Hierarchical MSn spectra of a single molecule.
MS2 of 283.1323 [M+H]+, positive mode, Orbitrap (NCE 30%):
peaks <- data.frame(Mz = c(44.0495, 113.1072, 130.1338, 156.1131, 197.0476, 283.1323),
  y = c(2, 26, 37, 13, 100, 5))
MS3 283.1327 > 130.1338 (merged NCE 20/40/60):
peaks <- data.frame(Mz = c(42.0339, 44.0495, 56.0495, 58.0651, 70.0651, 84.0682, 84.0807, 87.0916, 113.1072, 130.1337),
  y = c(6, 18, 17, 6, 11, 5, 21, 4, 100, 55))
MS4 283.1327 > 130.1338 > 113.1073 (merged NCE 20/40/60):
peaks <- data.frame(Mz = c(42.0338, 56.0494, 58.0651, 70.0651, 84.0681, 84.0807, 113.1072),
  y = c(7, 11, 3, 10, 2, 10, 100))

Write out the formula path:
C13H20ClN4O+ -(C7H4ClNO)-> C6H16N3+ -(H3N)-> C6H13N2+
Q: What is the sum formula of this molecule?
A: C13H19ClN4O
Q: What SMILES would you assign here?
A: O=C(NCCN1CCNCC1)Nc1ccc(Cl)cc1
Q: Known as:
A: 3-(4-Chlorophenyl)-1-[2-(piperazin-1-yl)ethyl]urea
